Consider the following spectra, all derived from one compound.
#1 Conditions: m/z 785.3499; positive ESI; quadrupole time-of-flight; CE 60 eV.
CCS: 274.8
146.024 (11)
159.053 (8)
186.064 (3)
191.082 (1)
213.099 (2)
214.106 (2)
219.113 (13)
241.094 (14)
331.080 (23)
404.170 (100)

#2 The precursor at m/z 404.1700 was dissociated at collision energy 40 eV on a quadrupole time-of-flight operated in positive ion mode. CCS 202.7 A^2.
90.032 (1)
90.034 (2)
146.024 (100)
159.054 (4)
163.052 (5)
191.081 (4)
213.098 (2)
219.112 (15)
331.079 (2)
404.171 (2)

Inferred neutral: 381.1803 from 785.3499 as [2M+Na]+, 381.1808 from 404.1700 as [M+Na]+
{"formula": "C20H23N5O3", "fragments": "from the [2M+Na]+ precursor, 404.170 C20H23N5NaO3+, 219.113 C12H15N2O2+, 186.064 C8H9N3NaO+, 146.024 C8H4NO2+", "smiles": "CCN(CC)C(=O)c1ccccc1NC(=O)c1cc(Cn2cc(C)cn2)on1", "name": "N-[2-(diethylcarbamoyl)phenyl]-5-[(4-methyl-1H-pyrazol-1-yl)methyl]-1,2-oxazole-3-carboxamide"}
